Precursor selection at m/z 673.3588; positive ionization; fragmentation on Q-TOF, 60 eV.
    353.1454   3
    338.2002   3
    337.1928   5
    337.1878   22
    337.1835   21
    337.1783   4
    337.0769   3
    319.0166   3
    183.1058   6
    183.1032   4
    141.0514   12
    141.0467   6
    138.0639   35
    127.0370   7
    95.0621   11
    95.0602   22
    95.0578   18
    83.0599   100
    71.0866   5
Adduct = [2M+H]+
Neutral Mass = 336.1762
Formula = C17H22F2N4O
Precursor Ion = C34H45F4N8O2+
Fragments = 337.1835 C17H23F2N4O+; 95.0602 C5H7N2+; 83.0599 C4H7N2+; 71.0866 C5H11+
Smiles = Cn1cc(CNC(=O)NC(c2ccc(F)cc2F)C(C)(C)C)cn1
